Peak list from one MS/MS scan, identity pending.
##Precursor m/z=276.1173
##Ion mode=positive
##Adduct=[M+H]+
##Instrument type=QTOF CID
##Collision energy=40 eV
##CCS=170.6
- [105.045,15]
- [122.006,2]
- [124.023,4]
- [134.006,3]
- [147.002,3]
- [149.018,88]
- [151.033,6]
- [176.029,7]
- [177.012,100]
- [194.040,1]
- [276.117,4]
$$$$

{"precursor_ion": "C14H18N3OS+", "formula": "C14H17N3OS", "rdbe": "8", "smiles": "C1CCCCC1NC(=O)c1sc2ncccc2c1N"}
